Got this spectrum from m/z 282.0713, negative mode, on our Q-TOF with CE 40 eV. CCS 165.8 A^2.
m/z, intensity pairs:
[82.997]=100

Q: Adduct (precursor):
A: [M-H]-
Q: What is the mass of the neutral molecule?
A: 283.0779
Q: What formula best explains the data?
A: C15H13N3OS
Q: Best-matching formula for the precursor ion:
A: C15H12N3OS-
Q: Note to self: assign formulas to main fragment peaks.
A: 82.997 C4H3S-
Q: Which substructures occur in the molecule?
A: amide; benzene ring; thiophene; pyrazole
Q: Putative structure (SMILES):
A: Cc1cc(NC(=O)c2cccs2)n(-c2ccccc2)n1
Q: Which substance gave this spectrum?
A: N-(3-methyl-1-phenyl-1H-pyrazol-5-yl)thiophene-2-carboxamide
